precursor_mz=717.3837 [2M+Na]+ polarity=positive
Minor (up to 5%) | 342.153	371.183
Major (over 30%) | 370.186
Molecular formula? C17H25N5O3. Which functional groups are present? amide; lactam; tertiary amine; pyrimidine. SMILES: CCOc1ncnc2c1CN(CC(=O)NC1CCCCNC1=O)CC2. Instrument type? Bruker timsTOF Pro 2. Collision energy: 60 eV. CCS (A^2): 266.4.
